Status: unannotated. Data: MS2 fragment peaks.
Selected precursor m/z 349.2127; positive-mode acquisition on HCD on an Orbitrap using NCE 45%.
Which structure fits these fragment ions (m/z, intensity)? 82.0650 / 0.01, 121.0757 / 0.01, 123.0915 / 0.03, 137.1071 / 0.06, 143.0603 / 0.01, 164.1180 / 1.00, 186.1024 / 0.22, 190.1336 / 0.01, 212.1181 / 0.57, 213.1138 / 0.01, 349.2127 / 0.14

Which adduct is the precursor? [M+H]+. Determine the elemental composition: C20H24N6. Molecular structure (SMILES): Cc1nc(C)c(C)c(N2CCN(c3nc4ccccc4nc3C)CC2)n1.
